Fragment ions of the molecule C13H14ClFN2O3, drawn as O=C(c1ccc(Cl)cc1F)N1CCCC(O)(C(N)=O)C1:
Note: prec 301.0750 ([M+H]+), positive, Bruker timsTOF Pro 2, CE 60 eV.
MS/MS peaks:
156.988: 999, 128.991: 849 <C6H3ClF+>, 108.985: 212,
93.014: 25 <C6H2F+>, 74.016: 34 <C6H2+>
CCS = 161.5
